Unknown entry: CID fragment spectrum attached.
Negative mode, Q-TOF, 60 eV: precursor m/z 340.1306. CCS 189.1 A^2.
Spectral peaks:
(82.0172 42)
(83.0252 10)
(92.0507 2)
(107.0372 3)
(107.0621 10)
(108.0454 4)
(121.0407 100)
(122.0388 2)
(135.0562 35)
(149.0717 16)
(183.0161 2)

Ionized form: [M-H]-. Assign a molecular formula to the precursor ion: C18H18N3O4-. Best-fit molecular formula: C18H19N3O4. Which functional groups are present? amide; benzene ring; pyrimidine. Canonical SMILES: O=C(Cn1cnc(C2CCC2)cc1=O)NCc1ccc2c(c1)OCO2.
